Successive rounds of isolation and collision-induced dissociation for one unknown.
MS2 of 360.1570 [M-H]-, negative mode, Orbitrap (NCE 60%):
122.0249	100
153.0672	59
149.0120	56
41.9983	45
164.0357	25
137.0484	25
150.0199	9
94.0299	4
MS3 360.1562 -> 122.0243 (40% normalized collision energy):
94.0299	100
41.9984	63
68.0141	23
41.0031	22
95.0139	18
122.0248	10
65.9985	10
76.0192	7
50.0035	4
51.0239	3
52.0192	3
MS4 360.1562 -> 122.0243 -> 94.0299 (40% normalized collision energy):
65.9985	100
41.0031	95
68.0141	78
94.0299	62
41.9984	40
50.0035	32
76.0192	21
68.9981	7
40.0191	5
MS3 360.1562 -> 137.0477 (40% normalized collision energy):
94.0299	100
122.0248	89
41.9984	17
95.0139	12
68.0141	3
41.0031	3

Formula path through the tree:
C18H22N3O5- -(C12H18N2O3)-> C6H4NO2- -(CO)-> C5H4NO-
C18H22N3O5- -(C11H15N2O3)-> C7H7NO2-
Empirical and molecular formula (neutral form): C18H23N3O5. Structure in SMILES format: COc1ccc(NC(=O)C(C)N2C(=O)NC3(CCCC3)C2=O)cc1OC.
